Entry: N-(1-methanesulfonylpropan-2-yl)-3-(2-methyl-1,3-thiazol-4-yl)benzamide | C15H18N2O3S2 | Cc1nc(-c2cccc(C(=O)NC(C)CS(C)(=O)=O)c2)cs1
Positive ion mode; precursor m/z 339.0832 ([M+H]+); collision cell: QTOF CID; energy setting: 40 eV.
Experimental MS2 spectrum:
174.038[100] [C10H8NS+]|202.033[69] [C11H8NOS+]|189.062[5]|133.012[4]|259.092[2]|89.039[2] [C7H5+]
CCS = 173.6
